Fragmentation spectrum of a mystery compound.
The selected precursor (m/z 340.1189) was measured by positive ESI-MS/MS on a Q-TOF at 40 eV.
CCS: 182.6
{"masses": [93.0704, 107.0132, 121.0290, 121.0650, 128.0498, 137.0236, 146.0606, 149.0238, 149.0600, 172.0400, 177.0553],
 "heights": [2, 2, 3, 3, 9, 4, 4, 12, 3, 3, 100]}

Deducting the [M+H]+ adduct from the precursor gives 340.1189 - 1.0073 = 339.1116 Da.
There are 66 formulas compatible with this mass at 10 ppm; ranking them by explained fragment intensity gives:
C16H18FNO6 -0.6 ppm, 100%
C12H17N7O3S +0.8 ppm, 100%
C19H17NO5 +2.8 ppm, 100%
Tie-break: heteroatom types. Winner C19H17NO5 (+2.8 ppm, RDBE 12); runner-up C16H18FNO6 needs more element kinds.
Which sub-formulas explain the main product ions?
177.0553 C10H9O3+, loss of C9H9NO2
149.0238 C8H5O3+, loss of C11H13NO2
146.0606 C9H8NO+, loss of C10H10O4
137.0236 C7H5O3+, loss of C12H13NO2
128.0498 C9H6N+, loss of C10H12O5
Fragment-to-structure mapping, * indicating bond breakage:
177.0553 *C(=O)c1ccc2c(c1)OCCCO2
Identified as 1-(3,4-dihydro-2H-1,5-benzodioxepine-7-carbonyl)-2,3-dihydro-1H-indole-5-carboxylic acid (C19H17NO5); SMILES: O=C(O)c1ccc2c(c1)CCN2C(=O)c1ccc2c(c1)OCCCO2
